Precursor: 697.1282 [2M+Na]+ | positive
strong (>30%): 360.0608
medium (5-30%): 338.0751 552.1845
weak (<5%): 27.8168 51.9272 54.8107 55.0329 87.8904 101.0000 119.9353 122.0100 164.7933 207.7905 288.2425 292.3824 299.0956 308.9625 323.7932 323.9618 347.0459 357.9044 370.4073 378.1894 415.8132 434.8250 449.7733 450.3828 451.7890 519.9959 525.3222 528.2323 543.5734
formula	C14H15ClF3NO3
rdbe	6
groups	amide, alcohol, methoxy, benzene ring, pyrrolidine, trifluoromethyl, aryl chloride
smiles	COC1CC(CO)N(C(=O)c2cc(Cl)cc(C(F)(F)F)c2)C1
name	[(2S,4R)-1-[3-chloro-5-(trifluoromethyl)benzoyl]-4-methoxypyrrolidin-2-yl]methanol
instrument	Bruker timsTOF Pro 2
collision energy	60 eV
ccs	249.7
